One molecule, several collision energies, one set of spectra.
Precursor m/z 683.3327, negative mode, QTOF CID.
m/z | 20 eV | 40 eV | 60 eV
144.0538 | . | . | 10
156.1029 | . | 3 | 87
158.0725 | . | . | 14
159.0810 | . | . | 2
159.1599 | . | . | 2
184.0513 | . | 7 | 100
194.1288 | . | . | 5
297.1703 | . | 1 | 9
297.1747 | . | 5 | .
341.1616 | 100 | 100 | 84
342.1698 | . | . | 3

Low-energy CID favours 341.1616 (C18H21N4O3-), whereas high-energy CID favours 184.0513 (C10H6N3O-).
ADDUCT	[2M-H]-
FRAGMENTS	341.1616 C18H21N4O3-; 184.0513 C10H6N3O-; 158.0725 C9H8N3-; 156.1029 C8H14NO2-
FORMULA	C18H22N4O3
SMILES	O=C(O)CCC1CCCN(C(=O)Cn2cnc(-c3ccccc3)n2)C1
